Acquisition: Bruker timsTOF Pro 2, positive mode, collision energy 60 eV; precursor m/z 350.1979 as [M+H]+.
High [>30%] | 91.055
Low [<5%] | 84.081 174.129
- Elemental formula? C20H23N5O
- Detected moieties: amide; tertiary amine; benzene ring; pyridine; piperidine
- Any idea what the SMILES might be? Cc1nc2ccc(NC(=O)C3CCCCN3Cc3ccccc3)cn2n1
